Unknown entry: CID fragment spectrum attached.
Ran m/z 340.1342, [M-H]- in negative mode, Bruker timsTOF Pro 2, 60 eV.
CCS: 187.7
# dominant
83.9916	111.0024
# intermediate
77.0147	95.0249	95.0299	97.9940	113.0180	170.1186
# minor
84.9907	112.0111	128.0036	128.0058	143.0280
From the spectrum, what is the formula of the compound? C15H23N3O4S
Which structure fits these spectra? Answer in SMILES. COCc1csc(NC(=O)NC(C)C2CC(C(=O)O)C2(C)C)n1
